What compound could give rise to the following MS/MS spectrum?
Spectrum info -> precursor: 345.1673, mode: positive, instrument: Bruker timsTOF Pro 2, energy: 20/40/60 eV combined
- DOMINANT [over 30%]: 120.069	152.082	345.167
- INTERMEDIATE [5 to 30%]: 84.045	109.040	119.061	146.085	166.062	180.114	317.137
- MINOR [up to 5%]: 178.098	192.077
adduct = [M+H]+
formula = C16H20N6O3
name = 4-ethoxy-6-methyl-2-[4-(5-nitropyridin-2-yl)piperazin-1-yl]pyrimidine
smiles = CCOc1cc(C)nc(N2CCN(c3ccc([N+](=O)[O-])cn3)CC2)n1
